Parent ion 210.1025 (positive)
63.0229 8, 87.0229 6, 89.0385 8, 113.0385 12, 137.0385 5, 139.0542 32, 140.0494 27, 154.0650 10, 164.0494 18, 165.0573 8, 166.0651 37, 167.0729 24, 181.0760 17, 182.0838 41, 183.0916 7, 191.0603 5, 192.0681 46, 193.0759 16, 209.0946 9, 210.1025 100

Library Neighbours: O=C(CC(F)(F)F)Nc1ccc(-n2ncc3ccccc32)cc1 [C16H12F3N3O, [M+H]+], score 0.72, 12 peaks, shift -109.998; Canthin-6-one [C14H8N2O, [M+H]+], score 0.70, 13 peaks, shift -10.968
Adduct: [M+H]+
Neutral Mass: 209.0953
Formula: C13H11N3
Precursor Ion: C13H12N3+
Class: Benzoquinolines
Smiles: Nc1ccc2cc3ccc(N)cc3nc2c1
Name: Proflavine
Instrument: Orbitrap ID-X, MSn scans merged into one pseudo-MS2
Collision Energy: merged NCE 20/40/60/75
